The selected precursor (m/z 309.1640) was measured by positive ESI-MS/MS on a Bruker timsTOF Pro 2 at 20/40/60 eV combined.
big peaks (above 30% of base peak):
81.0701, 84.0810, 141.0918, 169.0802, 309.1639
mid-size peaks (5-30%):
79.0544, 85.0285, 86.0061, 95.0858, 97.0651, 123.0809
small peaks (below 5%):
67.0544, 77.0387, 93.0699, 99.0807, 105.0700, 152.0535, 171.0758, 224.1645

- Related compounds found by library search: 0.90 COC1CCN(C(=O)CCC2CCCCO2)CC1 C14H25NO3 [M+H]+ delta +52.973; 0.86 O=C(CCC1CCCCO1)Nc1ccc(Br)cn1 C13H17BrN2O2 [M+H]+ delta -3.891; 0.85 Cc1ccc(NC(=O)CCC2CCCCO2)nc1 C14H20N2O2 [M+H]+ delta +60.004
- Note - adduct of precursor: [M+H]+
- Monoisotopic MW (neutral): 308.1558
- What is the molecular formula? C16H24N2O2S
- Diagnostic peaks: 84.0810 = tetrahydropyridinium (piperidine type)
- Which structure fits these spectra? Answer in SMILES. O=C(CCC1CCCCO1)N1CCCCC1c1nccs1
